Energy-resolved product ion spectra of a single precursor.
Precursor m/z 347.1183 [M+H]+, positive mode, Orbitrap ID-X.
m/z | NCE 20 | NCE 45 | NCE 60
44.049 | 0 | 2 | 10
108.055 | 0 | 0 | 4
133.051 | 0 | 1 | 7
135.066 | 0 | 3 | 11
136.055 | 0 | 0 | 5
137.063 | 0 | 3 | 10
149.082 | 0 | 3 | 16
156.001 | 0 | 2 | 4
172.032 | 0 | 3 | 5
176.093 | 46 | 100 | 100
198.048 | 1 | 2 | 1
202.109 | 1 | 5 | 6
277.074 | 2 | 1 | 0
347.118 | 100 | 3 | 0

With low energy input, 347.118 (C16H17ClFN6+) is the prominent product ion; with high energy input, 176.093 (C8H10N5+) is.
- Which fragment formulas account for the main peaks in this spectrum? 176.093 C8H10N5+; 135.066 C6H7N4+
- What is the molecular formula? C16H16ClFN6
- Translate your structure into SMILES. Cn1cnc2c(N3CCN(c4ccc(F)c(Cl)c4)CC3)ncnc21
- Compound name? 6-[4-(3-chloro-4-fluorophenyl)piperazin-1-yl]-9-methyl-9H-purine
